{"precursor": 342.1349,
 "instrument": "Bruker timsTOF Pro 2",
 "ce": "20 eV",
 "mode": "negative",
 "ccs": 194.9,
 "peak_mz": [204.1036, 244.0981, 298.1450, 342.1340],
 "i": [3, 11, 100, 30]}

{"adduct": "[M-H]-", "candidate_formulas": "C10H23FN5O5P (+0.3 ppm), C19H21NO5 (+0.6 ppm), C9H19F2N7O5 (+1.8 ppm), C12H18FN7O4 (+5.1 ppm), C15H22F5NS (+8.3 ppm); 55 CHNOPSFCl formulas within 10 ppm", "formula": "C19H21NO5", "groups": "carboxylic acid, amide, methoxy, benzene ring, furan", "smiles": "COc1cccc(C2CC2C(=O)N(C)Cc2cc(C(=O)O)c(C)o2)c1", "name": "5-({1-[2-(3-methoxyphenyl)cyclopropyl]-N-methylformamido}methyl)-2-methylfuran-3-carboxylic acid"}
